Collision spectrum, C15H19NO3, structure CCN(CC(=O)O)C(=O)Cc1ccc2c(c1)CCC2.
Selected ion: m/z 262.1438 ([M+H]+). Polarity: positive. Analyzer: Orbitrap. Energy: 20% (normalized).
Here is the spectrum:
<pre>
104.0701;100
131.0851;32
58.0648;10
262.1438;3
</pre>
